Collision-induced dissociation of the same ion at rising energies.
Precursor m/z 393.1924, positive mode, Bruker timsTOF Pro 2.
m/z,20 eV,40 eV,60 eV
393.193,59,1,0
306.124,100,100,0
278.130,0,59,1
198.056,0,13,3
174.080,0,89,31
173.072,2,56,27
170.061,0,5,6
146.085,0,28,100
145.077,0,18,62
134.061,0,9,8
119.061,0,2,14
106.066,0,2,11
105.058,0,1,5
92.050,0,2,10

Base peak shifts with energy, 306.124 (C18H16N3O2+) first, then 146.085 (C9H10N2+) at the top of the ramp.
- Precursor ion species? [M+H]+
- Which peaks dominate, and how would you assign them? 306.124 C18H16N3O2+, 278.130 C17H16N3O+, 198.056 C12H8NO2+, 174.080 C10H10N2O+, 173.072 C10H9N2O+, 146.085 C9H10N2+, 145.077 C9H9N2+, 119.061 C7H7N2+
- Write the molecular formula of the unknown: C22H24N4O3
- Inferred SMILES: Cc1c(NCc2cc(=O)n3cccc(C)c3n2)cccc1C(=O)N1CCOCC1
- What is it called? 9-methyl-2-({[2-methyl-3-(morpholine-4-carbonyl)phenyl]amino}methyl)-4H-pyrido[1,2-a]pyrimidin-4-one
